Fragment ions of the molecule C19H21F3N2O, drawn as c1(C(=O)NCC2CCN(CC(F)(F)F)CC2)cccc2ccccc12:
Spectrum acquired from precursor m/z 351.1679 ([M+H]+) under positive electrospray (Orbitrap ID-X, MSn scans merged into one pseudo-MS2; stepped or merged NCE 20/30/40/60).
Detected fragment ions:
51.0229(149) = C4H3+,95.0490(249) = C6H7O+,126.0463(133) = C10H6+,127.0541(343) = C10H7+,145.0647(664),155.0490(999) = C11H7O+,155.0602(758),351.1678(175) = C19H22F3N2O+
